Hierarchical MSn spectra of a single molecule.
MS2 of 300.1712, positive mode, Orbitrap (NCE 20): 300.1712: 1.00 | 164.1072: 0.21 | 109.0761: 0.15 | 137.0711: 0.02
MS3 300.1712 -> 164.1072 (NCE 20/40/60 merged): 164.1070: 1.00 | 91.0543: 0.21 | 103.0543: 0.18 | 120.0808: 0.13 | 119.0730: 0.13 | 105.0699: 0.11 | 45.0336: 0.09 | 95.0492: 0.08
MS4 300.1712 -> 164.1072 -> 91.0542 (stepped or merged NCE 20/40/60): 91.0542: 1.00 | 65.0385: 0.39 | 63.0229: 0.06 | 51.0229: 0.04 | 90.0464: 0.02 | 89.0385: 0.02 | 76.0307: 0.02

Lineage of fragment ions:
C17H22N3O2+ -(C7H8N2O)-> C10H14NO+ -(C3H7NO)-> C7H7+
Question: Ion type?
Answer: [M+H]+
Question: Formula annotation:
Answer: C17H21N3O2
Question: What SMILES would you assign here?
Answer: Cc1n[nH]c(C)c1CC(=O)N1CCOC(c2ccccc2)C1
Question: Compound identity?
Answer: 2-(3,5-dimethyl-1H-pyrazol-4-yl)-1-(2-phenylmorpholin-4-yl)ethan-1-one
